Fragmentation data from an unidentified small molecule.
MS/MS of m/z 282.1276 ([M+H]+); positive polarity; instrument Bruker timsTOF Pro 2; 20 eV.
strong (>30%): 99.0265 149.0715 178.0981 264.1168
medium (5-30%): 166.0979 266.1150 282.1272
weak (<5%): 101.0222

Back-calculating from [M+H]+, 282.1276 - 1.0073 yields a neutral mass of 281.1203 Da.
There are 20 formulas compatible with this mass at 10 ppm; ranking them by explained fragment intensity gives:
C13H19N3O2S +1.9 ppm, 98%
C11H21FNO4P +3.9 ppm, 98%
C11H24NO3PS -4.0 ppm, 98%
C12H24ClNO2S -4.6 ppm, 96%
C15H17F2NO2 -8.6 ppm, 80%
Parsimony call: C13H19N3O2S (+1.9 ppm, RDBE 6) beats C11H21FNO4P, which covers the fragments equally but needs more heteroatom kinds.
Given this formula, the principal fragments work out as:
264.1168 C13H18N3OS+, loss of water (H2O)
178.0981 C9H12N3O+, loss of C4H8OS
166.0979 C8H12N3O+, loss of C5H8OS
149.0715 C8H9N2O+, loss of C5H11NOS
99.0265 C5H7S+, loss of C8H13N3O2
Compound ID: N-[(3-hydroxythiolan-3-yl)methyl]-4,5,6,7-tetrahydro-2H-indazole-3-carboxamide; molecular formula C13H19N3O2S; SMILES O=C(NCC1(O)CCSC1)c1[nH]nc2c1CCCC2
